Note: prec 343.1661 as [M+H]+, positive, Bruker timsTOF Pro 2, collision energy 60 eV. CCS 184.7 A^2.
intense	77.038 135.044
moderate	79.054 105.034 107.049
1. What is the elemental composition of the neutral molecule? C19H22N2O4
2. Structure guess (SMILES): CC(C)Oc1cccc(CNC(=O)NCc2ccc3c(c2)OCO3)c1
